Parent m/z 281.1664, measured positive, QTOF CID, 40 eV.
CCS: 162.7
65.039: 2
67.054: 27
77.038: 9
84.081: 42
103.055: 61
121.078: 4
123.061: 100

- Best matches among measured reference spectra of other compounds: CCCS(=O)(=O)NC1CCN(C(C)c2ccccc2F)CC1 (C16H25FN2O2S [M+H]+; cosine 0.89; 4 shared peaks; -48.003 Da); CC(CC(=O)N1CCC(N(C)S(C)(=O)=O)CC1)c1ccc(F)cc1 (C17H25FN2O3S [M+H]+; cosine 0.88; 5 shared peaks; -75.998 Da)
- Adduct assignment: [M+H]+
- Proposed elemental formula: C15H21FN2O2
- SMILES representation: c1cc(C(C)NC(=O)NCC2CC(OC)C2)ccc1F
